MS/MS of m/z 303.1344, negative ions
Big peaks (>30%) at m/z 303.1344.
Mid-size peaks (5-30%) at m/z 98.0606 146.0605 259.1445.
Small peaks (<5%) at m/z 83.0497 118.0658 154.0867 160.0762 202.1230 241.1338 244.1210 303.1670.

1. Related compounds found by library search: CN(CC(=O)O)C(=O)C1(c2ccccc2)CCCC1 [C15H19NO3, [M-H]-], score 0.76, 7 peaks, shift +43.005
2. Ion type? [M-H]-
3. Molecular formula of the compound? C16H20N2O4
4. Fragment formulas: 259.1445 C15H19N2O2-, 160.0762 C10H10NO-, 146.0605 C9H8NO-, 98.0606 C5H8NO-
5. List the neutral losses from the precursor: CO2 (carbon dioxide) to 259.1445
6. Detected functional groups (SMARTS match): carboxylic acid, amide, lactam, benzene ring
7. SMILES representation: CN(Cc1ccc(C(=O)O)cc1)C(=O)CN1CCCCC1=O
8. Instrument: Orbitrap ID-X
9. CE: NCE 20
